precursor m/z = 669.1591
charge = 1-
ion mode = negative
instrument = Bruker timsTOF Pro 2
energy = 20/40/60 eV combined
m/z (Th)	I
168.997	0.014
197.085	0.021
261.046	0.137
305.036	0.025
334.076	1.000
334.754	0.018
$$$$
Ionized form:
[2M-H]-
Write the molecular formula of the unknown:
C16H17NO5S
What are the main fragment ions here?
334.076 C16H16NO5S-
Molecular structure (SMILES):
CCOc1ccc(S(=O)(=O)Nc2cccc(C(=O)O)c2)cc1C
